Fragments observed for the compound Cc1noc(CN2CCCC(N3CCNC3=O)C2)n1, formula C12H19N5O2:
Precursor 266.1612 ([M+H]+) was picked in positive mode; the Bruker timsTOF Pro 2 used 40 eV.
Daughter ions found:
strong (>30%): 96.081 [C6H10N+] 182.130 [C9H16N3O+]
medium (5-30%): 84.081 [C5H10N+] 98.097 [C6H12N+] 99.056 [C4H7N2O+] 139.087 [C7H11N2O+]
weak (<5%): 81.057 [C5H7N+] 87.055 [C3H7N2O+] 167.107
